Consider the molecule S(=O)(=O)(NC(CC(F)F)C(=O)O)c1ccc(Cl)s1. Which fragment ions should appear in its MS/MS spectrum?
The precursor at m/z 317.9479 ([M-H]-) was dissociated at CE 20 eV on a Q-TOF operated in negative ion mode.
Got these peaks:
116.9577	46
180.9189	100	C4H2ClO2S2-
195.9299	9	C4H3ClNO2S2-
317.9484	38	C8H7ClF2NO4S2-
CCS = 156.4
